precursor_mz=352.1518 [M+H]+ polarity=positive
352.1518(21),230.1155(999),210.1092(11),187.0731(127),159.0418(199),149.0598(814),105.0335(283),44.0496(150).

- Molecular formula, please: C19H20F3NO2
- Annotate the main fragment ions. 230.1155 C12H15F3N+; 149.0598 C9H9O2+; 105.0335 C7H5O+
- Identity: benfluorex
- Can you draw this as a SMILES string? CC(Cc1cccc(C(F)(F)F)c1)NCCOC(=O)c1ccccc1
- Instrument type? Orbitrap ID-X
- Which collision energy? 30% (normalized)
